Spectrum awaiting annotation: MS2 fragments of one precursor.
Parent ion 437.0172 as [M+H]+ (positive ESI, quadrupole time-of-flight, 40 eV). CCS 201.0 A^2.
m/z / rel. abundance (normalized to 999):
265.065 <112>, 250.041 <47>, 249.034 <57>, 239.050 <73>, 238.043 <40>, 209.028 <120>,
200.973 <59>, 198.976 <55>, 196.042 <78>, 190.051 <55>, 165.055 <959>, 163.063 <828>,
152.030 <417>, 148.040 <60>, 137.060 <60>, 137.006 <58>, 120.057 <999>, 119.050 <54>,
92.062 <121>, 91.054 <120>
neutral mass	436.0092
precursor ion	C18H18BrN2O4S+
formula	C18H17BrN2O4S
rdbe	11
groups	methoxy, thioether, benzene ring, aryl bromide
smiles	COc1ccc(-c2nnc(SCCOc3cccc(Br)c3)o2)cc1OC
name	2-{[2-(3-bromophenoxy)ethyl]sulfanyl}-5-(3,4-dimethoxyphenyl)-1,3,4-oxadiazole
